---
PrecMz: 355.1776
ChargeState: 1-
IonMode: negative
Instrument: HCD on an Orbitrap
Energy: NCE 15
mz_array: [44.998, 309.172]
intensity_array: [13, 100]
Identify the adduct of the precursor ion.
[M+HCOO]-
exact_mass_neutral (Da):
310.1794
Candidate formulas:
C18H22N4O (+0.1 ppm), C14H27FO6 (+0.7 ppm), C8H20F2N10O (+1.4 ppm), C15H31FOS2 (-2.1 ppm), C13H22F4N4 (+4.3 ppm); 10 CHNOPSFCl formulas within 5 ppm
Formula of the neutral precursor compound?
C18H22N4O
Fragmentation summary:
309.172 C18H21N4O-
Top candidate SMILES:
CC(C)(C)c1ccc(C(=O)N2CC(Nc3ccncn3)C2)cc1
